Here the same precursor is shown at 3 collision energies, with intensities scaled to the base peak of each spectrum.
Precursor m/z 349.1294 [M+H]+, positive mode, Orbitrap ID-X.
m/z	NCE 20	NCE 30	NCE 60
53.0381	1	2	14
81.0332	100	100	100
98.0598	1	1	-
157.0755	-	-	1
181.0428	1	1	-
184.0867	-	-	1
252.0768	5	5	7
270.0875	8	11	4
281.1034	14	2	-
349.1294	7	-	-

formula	C19H16N4O3
smiles	c1(-n2nc(C)c3c(=O)c(C(=O)NCc4ccco4)c[nH]c32)ccccc1
